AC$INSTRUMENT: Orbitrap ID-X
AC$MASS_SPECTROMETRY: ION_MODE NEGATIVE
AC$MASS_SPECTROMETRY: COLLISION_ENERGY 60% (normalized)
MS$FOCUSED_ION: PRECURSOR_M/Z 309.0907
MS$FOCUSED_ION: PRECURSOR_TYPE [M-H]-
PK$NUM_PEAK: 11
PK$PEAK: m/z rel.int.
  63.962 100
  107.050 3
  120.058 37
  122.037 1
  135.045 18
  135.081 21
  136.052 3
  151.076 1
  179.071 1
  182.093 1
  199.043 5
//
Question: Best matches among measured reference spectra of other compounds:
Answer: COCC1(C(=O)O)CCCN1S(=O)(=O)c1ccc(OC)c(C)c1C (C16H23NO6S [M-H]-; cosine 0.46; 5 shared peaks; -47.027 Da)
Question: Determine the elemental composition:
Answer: C14H18N2O4S
Question: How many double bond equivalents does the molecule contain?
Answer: 7
Question: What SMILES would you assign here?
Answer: COc1c(C)cc(C)cc1S(=O)(=O)Nc1c(C)noc1C
